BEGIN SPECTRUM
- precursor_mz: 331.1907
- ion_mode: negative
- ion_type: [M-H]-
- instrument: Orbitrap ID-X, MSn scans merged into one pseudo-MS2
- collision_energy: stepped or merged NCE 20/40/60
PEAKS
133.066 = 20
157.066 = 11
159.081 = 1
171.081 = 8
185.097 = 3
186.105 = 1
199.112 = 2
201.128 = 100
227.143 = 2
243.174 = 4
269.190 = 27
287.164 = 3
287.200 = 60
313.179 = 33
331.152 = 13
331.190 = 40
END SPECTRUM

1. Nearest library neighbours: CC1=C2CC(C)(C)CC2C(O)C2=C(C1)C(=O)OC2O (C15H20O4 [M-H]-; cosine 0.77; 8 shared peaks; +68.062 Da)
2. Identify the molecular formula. C20H28O4
3. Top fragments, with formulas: 313.179 C20H25O3-, 287.200 C19H27O2-, 269.190 C19H25O-, 243.174 C17H23O-, 201.128 C14H17O-, 171.081 C12H11O-, 157.066 C11H9O-, 133.066 C9H9O-
4. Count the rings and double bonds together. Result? 7
5. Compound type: Diterpenoids
6. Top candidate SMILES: C=C1CC23CC1CCC2C1(C)CCCC(C)(C(=O)O)C1C3C(=O)O
7. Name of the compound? Gibberellin A12
8. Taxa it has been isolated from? Lilium longiflorum, Pisum sativum, Pinus sylvestris, Oryza sativa
